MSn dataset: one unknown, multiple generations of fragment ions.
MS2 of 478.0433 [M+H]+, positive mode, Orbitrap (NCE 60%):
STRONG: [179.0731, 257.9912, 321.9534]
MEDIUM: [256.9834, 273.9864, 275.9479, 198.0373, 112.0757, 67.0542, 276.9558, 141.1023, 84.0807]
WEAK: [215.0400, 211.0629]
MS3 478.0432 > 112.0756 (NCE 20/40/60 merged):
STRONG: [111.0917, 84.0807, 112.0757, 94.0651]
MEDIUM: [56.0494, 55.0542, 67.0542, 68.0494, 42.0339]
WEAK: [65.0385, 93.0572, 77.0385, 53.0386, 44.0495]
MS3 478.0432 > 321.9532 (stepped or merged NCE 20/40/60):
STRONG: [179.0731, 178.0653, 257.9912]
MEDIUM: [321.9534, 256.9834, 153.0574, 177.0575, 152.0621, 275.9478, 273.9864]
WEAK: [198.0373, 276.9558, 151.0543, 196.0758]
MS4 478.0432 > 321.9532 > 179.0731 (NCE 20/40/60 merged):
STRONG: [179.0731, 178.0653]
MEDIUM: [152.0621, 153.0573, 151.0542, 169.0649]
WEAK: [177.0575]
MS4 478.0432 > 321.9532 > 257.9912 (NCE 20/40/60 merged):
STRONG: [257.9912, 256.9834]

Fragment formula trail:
C20H21BrN3O4S+ -(C14H11BrN2O3S)-> C6H10NO+
C20H21BrN3O4S+ -(C7H12N2O2)-> C13H9BrNO2S+ -(O2S)-> C13H9BrN+
FORMULA: C20H20BrN3O4S
CLASS: Organoheterocyclic compounds / Benzothiazines
NAME: 1-[(9-BROMO-5,5-DIOXIDO-6H-DIBENZO[C,E][1,2]THIAZIN-6-YL)ACETYL]-4-PIPERIDINECARBOXAMIDE
SMILES: O=S1(=O)c2ccccc2-c2cc(Br)ccc2N1CC(=O)N1CCC(C(N)=O)CC1
